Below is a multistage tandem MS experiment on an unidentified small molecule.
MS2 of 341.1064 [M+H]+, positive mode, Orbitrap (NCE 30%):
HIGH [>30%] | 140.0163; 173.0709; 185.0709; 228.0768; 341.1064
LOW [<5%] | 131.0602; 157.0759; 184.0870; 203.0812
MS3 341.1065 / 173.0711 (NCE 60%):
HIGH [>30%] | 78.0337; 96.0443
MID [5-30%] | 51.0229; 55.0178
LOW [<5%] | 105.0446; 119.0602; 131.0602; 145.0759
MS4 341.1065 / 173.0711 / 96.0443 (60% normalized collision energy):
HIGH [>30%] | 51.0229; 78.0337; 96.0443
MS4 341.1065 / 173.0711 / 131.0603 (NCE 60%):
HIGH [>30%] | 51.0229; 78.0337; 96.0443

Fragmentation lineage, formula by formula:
C17H17N4O2S+, minus C7H8N2OS gives C10H9N2O+, minus C2H2O gives C8H7N2+
What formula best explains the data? C17H16N4O2S
Putative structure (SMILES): Cc1nc(C)c(C(=O)N2CCc3nc4ccccn4c(=O)c3C2)s1
